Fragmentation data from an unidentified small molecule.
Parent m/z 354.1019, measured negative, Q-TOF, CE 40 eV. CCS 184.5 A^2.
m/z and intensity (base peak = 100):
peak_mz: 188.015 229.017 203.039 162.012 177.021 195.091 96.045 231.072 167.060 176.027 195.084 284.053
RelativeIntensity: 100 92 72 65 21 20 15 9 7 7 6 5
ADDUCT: [M-H]-
FORMULA: C19H18ClN3O2
SMILES: N1(c2ccnc3ccc(Cl)cc23)CCCC1C(=O)NCc1ccco1
